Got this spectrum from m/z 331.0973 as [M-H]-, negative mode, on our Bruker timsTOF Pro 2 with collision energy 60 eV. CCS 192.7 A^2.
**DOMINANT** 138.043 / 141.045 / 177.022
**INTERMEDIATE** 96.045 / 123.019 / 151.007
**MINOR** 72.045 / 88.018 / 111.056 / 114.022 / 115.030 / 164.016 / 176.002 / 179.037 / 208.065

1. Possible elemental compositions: C19H18F2OS (-0.2 ppm), C16H17ClN4O2 (+1.7 ppm), C10H19ClF2N4O4 (-5.2 ppm), C11H17ClF4N4O (+5.6 ppm), C13H23ClF2O3S (+6.4 ppm); 82 CHNOPSFCl formulas within 10 ppm
2. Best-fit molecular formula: C16H17ClN4O2
3. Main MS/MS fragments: 208.065 C10H11ClN3-; 177.022 C9H6ClN2-; 151.007 C7H4ClN2-; 141.045 C9H5N2-; 115.030 C7H3N2-; 96.045 C5H6NO-
4. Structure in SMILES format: Cc1nc(C(=O)N(C)C(C)c2nc3cc(Cl)ccc3[nH]2)c(C)o1
